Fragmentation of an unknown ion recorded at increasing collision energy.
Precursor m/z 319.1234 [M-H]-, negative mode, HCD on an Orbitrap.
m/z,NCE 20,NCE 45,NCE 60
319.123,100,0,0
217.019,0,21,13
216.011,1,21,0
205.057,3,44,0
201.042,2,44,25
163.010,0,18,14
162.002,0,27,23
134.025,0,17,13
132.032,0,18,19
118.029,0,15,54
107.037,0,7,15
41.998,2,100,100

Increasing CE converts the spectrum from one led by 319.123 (C15H19N4O2S-) to one led by 41.998 (CNO-).
Question: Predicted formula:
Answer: C15H20N4O2S
Question: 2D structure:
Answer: CCCSc1n[nH]c(=O)nc1Nc1ccccc1OC(C)C
